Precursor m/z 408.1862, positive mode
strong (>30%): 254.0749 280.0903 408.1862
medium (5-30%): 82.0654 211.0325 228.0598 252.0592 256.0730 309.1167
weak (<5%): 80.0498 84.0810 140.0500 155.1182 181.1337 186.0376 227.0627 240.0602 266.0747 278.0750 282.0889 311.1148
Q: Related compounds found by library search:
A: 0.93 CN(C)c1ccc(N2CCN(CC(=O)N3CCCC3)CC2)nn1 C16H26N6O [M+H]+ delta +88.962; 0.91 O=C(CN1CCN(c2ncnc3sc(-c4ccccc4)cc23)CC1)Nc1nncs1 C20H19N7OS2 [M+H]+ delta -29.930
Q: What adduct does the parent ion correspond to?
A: [M+H]+
Q: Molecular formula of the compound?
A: C22H25N5OS
Q: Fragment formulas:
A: 309.1167 C17H17N4S+, 280.0903 C16H14N3S+, 254.0749 C14H12N3S+
Q: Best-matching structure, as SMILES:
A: O=C(CN1CCN(c2ncnc3sc(-c4ccccc4)cc23)CC1)N1CCCC1
Q: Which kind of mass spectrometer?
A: Bruker timsTOF Pro 2
Q: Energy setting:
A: 20/40/60 eV combined
Q: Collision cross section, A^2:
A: 205.2
